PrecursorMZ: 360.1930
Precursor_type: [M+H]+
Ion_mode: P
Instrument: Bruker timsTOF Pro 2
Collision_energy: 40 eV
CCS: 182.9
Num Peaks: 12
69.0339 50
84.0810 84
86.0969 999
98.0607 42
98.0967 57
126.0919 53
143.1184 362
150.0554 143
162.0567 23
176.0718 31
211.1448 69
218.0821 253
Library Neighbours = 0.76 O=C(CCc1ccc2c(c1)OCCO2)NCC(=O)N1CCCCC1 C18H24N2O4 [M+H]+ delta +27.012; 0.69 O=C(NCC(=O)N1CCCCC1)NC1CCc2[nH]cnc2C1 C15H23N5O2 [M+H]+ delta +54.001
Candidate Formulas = C19H25N3O4 (+3.4 ppm), C19H25F4NO (-4.2 ppm), C11H29N5O6S (+5.2 ppm), C20H26FN3S (+7.2 ppm); 50 CHNOPSFCl formulas within 10 ppm
Formula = C19H25N3O4
Fragments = 218.0821 C12H12NO3+; 211.1448 C11H19N2O2+; 150.0554 C8H8NO2+; 143.1184 C7H15N2O+; 126.0919 C7H12NO+; 98.0967 C6H12N+; 86.0969 C5H12N+; 84.0810 C5H10N+
Diagnostic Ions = 84.0810 = tetrahydropyridinium (piperidine type)
Groups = amide; methoxy; nitrile; benzene ring; piperidine
Name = 4-(4-cyano-2-methoxyphenoxy)-N-[2-oxo-2-(piperidin-1-yl)ethyl]butanamide
Smiles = COc1cc(C#N)ccc1OCCCC(=O)NCC(=O)N1CCCCC1
